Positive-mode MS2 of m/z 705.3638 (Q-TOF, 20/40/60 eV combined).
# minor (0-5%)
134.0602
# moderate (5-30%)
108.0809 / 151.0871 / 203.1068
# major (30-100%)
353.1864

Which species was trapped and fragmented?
[2M+H]+
Elemental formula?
C21H24N2O3
What's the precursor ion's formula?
C42H49N4O6+
Major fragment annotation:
353.1864 C21H25N2O3+, 203.1068 C13H15O2+, 151.0871 C8H11N2O+
Groups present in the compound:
amide; benzene ring; pyridine
Write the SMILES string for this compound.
Cc1cnccc1CC(=O)NC1(c2ccc3c(c2)OCCO3)CCCC1
